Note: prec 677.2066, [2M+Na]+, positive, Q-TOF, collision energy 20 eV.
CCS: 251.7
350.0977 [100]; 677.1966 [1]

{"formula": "C16H16F3NO3"}
